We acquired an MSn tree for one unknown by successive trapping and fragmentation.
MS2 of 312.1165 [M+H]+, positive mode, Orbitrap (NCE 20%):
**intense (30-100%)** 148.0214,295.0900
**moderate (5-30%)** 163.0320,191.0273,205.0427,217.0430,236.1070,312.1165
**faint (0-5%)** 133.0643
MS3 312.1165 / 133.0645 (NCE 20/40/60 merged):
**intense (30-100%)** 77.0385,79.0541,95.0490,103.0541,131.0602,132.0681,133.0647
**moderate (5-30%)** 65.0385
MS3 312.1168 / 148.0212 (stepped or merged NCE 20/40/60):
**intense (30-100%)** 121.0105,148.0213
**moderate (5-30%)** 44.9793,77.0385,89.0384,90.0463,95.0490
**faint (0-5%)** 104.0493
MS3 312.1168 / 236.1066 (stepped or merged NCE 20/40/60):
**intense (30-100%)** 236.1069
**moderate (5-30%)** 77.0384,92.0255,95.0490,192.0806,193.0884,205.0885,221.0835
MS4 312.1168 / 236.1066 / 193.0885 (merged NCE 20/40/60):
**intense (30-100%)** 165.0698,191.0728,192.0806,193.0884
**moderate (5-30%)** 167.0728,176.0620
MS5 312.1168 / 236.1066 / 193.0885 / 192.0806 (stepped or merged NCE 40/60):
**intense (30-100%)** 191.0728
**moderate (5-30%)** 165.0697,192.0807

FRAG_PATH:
C17H18N3OS+, minus C8H9N3S gives C9H9O+
C17H18N3OS+, minus C9H12N2O gives C8H6NS+
C17H18N3OS+, minus CH4N2S gives C16H14NO+, minus C2H3O gives C14H11N+, minus H gives C14H10N+
Which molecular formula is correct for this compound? C17H17N3OS
Proposed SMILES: COc1cccc(C2=NN(C(N)=S)C(c3ccccc3)C2)c1
